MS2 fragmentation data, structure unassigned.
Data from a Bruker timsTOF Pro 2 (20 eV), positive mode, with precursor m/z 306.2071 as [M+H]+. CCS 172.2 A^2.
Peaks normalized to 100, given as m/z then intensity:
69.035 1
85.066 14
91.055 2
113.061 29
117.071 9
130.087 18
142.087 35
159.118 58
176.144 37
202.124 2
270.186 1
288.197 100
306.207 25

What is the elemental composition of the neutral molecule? C18H27NO3
Key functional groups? amide, alcohol, benzene ring
Predicted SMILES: CC1OCCC1C(=O)NCC(C)(Cc1ccccc1)C(C)O
